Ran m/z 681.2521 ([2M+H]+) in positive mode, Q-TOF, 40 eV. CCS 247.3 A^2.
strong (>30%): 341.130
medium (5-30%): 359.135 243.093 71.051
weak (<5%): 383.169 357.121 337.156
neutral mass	340.1223
formula	C19H17FN2O3
rdbe	12
smiles	N#Cc1cccc(COc2ccc(NC(=O)C3CCCO3)cc2F)c1
